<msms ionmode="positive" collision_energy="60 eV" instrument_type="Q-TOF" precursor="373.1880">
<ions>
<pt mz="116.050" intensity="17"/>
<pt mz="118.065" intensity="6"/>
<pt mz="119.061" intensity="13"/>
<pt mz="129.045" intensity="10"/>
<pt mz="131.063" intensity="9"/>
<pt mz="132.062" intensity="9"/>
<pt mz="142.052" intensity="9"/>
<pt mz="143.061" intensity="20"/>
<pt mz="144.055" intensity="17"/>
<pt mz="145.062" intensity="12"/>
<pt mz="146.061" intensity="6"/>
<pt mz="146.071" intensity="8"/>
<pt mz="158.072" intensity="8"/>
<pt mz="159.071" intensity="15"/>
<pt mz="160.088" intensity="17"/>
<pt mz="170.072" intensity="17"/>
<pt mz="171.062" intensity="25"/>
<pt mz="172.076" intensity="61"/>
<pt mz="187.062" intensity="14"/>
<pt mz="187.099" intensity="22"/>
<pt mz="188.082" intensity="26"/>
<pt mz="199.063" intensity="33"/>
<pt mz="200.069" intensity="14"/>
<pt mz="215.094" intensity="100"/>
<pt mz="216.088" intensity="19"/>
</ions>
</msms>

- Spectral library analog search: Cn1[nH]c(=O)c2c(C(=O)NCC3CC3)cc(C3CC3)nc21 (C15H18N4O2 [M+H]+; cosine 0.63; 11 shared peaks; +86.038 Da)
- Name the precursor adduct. [M+H]+
- Formula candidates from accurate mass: C19H24N4O4 (+2.6 ppm), C14H30F2N4OS2 (-5.9 ppm), C14H33ClN4OS2 (+6.2 ppm), C17H29F4O2P (-9.2 ppm); 70 CHNOPSFCl formulas within 10 ppm
- From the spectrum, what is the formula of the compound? C19H24N4O4
- List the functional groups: ester, amide, pyridine, pyrazole
- Proposed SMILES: CCOC(=O)C1CCC(NC(=O)c2cc(C3CC3)nc3c2c(=O)[nH]n3C)C1
